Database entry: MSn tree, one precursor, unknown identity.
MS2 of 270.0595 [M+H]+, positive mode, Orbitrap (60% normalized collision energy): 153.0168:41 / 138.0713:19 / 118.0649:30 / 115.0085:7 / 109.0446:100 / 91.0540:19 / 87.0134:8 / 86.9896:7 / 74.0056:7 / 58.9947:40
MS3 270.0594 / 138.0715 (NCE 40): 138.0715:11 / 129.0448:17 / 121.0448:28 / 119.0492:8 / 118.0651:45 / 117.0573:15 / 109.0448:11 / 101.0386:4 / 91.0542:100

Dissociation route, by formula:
C12H13FNO3S+, minus C4H4O3S gives C8H9FN+
Which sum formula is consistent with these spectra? C12H12FNO3S. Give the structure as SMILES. O=C(O)C1CSC(Cc2ccccc2F)C(=O)N1.
